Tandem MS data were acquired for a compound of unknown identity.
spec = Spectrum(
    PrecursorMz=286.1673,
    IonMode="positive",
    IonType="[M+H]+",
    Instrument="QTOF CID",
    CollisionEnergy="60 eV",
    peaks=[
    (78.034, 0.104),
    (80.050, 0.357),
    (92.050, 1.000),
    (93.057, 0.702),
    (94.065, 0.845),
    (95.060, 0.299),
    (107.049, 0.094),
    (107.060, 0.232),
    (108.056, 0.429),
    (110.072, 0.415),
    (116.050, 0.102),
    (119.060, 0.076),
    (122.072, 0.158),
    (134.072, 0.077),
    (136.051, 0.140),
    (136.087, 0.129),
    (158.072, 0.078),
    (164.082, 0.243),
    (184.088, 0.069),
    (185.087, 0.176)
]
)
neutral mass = 285.1590
precursor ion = C15H20N5O+
fragments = 94.065 C6H8N+, 93.057 C6H7N+, 92.050 C6H6N+
formula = C15H19N5O
name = 1-(1-methyl-1H-pyrazol-4-yl)-3-{methyl[(pyridin-3-yl)methyl]amino}pyrrolidin-2-one
smiles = CN(Cc1cccnc1)C1CCN(c2cnn(C)c2)C1=O
